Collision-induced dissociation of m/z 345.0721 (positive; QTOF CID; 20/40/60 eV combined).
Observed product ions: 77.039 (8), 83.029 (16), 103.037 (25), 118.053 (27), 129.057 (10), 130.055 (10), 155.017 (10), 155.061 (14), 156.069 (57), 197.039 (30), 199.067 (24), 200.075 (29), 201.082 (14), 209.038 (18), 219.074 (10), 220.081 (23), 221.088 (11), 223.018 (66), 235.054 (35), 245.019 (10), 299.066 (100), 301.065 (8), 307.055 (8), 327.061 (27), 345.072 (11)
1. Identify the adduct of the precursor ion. [M+H]+
2. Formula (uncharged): C14H14F2N2O4S
3. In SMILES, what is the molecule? CS(=O)(=O)c1ccc(-c2noc(C(F)(F)C3(O)CCC3)n2)cc1
4. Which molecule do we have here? 1-{difluoro[3-(4-methanesulfonylphenyl)-1,2,4-oxadiazol-5-yl]methyl}cyclobutan-1-ol
